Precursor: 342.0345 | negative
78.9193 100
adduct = [M-H]-
formula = C14H18BrNO4
diagnostic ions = 78.9193 = bromide
rdbe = 6
groups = carboxylic acid, amide, methoxy, benzene ring, aryl bromide
smiles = COc1cc(Br)ccc1C(C)NC(=O)C(C)(C)C(=O)O
instrument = Bruker timsTOF Pro 2
collision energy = 60 eV
ccs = 175.8
